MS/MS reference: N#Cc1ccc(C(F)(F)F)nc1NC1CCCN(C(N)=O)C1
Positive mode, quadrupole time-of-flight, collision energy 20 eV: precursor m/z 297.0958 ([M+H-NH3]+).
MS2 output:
SMALL PEAKS [0-5%]: 269.1019 | MID-SIZE PEAKS [5-30%]: 200.0435 / 226.0594 / 297.0959 | BIG PEAKS [30-100%]: 254.0906
CCS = 158.5
